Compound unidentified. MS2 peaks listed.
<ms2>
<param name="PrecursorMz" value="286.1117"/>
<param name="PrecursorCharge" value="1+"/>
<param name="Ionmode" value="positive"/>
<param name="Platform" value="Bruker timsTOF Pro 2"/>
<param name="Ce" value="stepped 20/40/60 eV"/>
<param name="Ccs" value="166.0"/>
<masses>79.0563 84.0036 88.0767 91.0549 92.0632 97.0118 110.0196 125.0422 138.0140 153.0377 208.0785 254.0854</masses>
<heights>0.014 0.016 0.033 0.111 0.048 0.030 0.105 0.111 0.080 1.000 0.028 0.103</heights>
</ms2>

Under [M+H]+, neutral M equals 286.1117 - 1.0073 = 285.1044 Da.
The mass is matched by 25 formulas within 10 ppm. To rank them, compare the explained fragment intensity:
C13H19NO4S +3.3 ppm, 96%
C11H16FN5OS -5.4 ppm, 94%
C7H20N5O3PS +6.9 ppm, 93%
C13H20ClN3S -7.8 ppm, 87%
C8H17F2N5O2S -9.4 ppm, 28%
Note: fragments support C13H19NO4S best. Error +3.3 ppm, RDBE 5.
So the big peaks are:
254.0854 C12H16NO3S+, loss of methanol (CH4O)
153.0377 C8H9OS+, loss of C5H11NO3
138.0140 C7H6OS+, loss of C6H14NO3
125.0422 C7H9S+, loss of C6H11NO4
110.0196 C6H6S+, loss of C7H14NO4
The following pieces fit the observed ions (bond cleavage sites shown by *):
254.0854 *CCC(NC(=O)c1ccc(C(C)C)s1)C(=O)O
153.0377 *C(=O)c1ccc(C(C)C)s1
125.0422 *c1ccc(C(C)C)s1
ID: COCCC(NC(=O)c1ccc(C(C)C)s1)C(=O)O  FORMULA: C13H19NO4S
